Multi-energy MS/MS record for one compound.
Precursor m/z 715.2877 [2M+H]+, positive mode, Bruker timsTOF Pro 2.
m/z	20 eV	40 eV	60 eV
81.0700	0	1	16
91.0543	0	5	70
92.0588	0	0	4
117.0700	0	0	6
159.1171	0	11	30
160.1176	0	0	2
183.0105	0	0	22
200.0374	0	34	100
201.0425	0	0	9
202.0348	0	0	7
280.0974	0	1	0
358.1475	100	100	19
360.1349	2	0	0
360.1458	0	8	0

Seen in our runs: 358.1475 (C20H24NO3S+) tops the low-energy scan, 200.0374 (C8H10NO3S+) tops the high-energy scan.
Fragments	358.1475 C20H24NO3S+; 200.0374 C8H10NO3S+; 183.0105 C8H7O3S+; 159.1171 C12H15+; 91.0543 C7H7+; 81.0700 C6H9+
Formula	C20H23NO3S
Smiles	CS(=O)(=O)c1cccc(C(=O)NCC2(c3ccccc3)CCCC2)c1
Name	3-methanesulfonyl-N-[(1-phenylcyclopentyl)methyl]benzamide
